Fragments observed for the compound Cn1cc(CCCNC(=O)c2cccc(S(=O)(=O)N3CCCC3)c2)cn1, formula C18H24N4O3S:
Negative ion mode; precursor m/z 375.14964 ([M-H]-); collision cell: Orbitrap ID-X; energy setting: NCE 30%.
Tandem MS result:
large (> 30 %): 134.02781,141.00128,210.05908,375.15022. medium (5–30 %): 44.99780,63.96212,134.07208,164.08256,306.09163. small (≤ 5 %): 64.96977,136.08733,238.06819.
